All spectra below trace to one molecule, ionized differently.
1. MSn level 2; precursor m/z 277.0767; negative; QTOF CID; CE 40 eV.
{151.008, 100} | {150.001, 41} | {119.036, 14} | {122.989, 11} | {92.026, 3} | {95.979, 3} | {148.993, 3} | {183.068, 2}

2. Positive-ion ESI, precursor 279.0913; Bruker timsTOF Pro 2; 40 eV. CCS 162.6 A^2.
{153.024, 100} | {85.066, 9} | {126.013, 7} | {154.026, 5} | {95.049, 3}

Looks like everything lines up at 278.0840 from 277.0767 as [M-H]-, 278.0840 from 279.0913 as [M+H]+ neutral.
MolecularFormula:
C12H14N4O2S
Exercise: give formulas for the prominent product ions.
from the [M-H]- precursor, 151.008 C5H3N4S-; 122.989 C6H3OS-; 119.036 C5H3N4-
Q: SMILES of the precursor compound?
COC(=O)CC1(CSc2nc3ncncc3[nH]2)CC1
